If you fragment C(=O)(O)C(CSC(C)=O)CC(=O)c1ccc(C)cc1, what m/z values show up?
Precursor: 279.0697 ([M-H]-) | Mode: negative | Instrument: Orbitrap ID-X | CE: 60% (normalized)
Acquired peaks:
**30-100%** 74.9905
**5-30%** 59.0134
